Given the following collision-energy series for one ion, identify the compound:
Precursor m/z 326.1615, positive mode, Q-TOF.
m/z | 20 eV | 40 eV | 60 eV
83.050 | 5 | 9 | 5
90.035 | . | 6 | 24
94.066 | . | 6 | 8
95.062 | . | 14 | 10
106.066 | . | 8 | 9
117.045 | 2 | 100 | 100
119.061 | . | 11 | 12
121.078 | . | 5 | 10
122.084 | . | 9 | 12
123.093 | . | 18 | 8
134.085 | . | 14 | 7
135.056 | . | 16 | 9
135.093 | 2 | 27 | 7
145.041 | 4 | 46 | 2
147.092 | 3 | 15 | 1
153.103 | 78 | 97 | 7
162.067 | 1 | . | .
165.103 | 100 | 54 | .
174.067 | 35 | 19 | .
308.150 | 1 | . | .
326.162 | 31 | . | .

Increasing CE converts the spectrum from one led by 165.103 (C9H13N2O+) to one led by 117.045 (C7H5N2+).
ADDUCT	[M+H]+
FRAGMENTS	174.067 C9H8N3O+; 165.103 C9H13N2O+; 153.103 C8H13N2O+; 147.092 C9H11N2+; 145.041 C8H5N2O+; 135.093 C8H11N2+; 135.056 C7H7N2O+; 134.085 C8H10N2+
FORMULA	C17H19N5O2
SMILES	Cc1nc(C(=O)NCC2CCOC2c2ccnn2C)ccc1C#N
